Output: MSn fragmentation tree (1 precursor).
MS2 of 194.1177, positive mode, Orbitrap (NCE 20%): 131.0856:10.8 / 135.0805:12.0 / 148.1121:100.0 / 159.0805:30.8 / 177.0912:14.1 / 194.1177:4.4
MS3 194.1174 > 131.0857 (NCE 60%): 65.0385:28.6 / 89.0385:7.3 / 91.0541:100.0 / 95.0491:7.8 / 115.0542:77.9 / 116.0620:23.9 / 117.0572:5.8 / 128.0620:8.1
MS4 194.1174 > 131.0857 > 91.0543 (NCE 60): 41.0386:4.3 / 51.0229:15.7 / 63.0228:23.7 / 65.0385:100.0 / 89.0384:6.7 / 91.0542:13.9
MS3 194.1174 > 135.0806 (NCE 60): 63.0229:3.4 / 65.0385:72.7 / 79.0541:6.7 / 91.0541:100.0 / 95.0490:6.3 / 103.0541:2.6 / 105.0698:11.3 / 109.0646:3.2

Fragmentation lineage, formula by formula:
C11H16NO2+ -(CH5NO2)-> C10H11+ -(C3H4)-> C7H7+
C11H16NO2+ -(C2H5NO)-> C9H11O+
ADDUCT: [M+H]+
FORMULA: C11H15NO2
SMILES: c1(CC(N)C(=O)O)ccc(C)c(C)c1
